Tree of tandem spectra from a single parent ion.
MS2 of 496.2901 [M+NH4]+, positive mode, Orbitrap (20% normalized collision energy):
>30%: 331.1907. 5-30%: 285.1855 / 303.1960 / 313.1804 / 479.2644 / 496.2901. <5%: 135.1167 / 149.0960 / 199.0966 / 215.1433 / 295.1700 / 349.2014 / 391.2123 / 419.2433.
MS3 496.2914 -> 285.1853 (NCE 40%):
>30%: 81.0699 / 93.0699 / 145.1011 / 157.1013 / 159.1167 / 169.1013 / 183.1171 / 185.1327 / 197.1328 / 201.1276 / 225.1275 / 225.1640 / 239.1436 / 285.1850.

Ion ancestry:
C26H42NO8+ -(C7H17NO6)-> C19H25O2+
What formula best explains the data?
C26H38O8
Molecule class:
Organoheterocyclic compounds > Naphthopyrans
Top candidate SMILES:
CC(=O)OC1C(OC(=O)C(C)C)C2(C)OC3(CCC2(C)C2CCCC4(CO4)C12C)COC(=O)C3
